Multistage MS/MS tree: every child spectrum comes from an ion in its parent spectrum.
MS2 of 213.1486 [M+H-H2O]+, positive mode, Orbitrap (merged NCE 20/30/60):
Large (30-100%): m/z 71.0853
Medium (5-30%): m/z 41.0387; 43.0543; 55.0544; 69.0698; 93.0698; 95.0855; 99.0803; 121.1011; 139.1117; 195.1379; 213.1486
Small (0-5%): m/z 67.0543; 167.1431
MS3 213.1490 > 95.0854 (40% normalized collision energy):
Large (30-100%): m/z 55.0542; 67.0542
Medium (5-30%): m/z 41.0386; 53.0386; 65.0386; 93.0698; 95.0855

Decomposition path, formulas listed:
C12H21O3+ -(C5H10O3)-> C7H11+
{"formula": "C12H22O4", "smiles": "CCC(O)C(C)C1CCC(C(C)C(=O)O)O1"}
